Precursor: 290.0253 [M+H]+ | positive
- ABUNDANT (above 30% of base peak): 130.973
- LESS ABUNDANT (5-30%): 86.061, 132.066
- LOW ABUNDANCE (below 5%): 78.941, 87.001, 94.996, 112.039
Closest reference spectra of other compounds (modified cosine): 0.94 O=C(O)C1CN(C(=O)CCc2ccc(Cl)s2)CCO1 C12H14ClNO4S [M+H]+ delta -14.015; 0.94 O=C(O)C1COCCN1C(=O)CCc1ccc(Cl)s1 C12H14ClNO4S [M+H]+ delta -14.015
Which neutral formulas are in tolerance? C12H7F4NOS (-1.5 ppm), C11H12ClNO4S (+1.6 ppm), C6H7ClF3N5O3 (-3.2 ppm), C12H13ClFNS2 (+6.3 ppm), C10H7N7S2 (-8.3 ppm); 51 CHNOPSFCl formulas within 10 ppm
Based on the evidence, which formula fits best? C11H12ClNO4S
What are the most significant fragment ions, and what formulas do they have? 132.066 C5H10NO3+; 130.973 C5H4ClS+; 86.061 C4H8NO+
rdbe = 6
Annotation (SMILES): O=C(O)C1CN(C(=O)Cc2ccc(Cl)s2)CCO1
Proposed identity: 4-[2-(5-chlorothiophen-2-yl)acetyl]morpholine-2-carboxylic acid
Instrument: Bruker timsTOF Pro 2
CE: 40 eV
Collision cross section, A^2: 159.3
